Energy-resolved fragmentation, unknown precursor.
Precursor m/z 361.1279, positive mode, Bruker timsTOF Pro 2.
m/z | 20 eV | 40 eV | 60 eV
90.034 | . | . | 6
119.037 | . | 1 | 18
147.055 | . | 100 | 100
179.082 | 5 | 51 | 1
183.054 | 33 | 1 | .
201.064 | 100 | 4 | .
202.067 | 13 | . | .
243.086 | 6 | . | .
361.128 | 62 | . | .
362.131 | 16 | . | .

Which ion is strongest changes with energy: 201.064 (C9H10N2NaO2+) at the low end, 147.055 (C8H7N2O+) at the high end.
Name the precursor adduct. [M+Na]+. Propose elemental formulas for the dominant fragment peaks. 201.064 C9H10N2NaO2+; 183.054 C9H8N2NaO+; 179.082 C9H11N2O2+; 147.055 C8H7N2O+. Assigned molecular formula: C18H18N4O3. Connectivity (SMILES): COC(=O)Nc1cccc(NCc2noc(Cc3ccccc3)n2)c1.
